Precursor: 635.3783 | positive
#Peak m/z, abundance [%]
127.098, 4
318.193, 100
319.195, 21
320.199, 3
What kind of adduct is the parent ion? [2M+H]+. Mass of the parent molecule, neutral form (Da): 317.1852. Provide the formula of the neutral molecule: C16H23N5O2. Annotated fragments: 318.193 C16H24N5O2+; 127.098 C5H11N4+. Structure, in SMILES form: CCCOc1cccc(CNC(=O)NC(C)c2nncn2C)c1. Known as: 3-[1-(4-methyl-4H-1,2,4-triazol-3-yl)ethyl]-1-[(3-propoxyphenyl)methyl]urea. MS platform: Bruker timsTOF Pro 2. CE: 20 eV. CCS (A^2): 243.7.
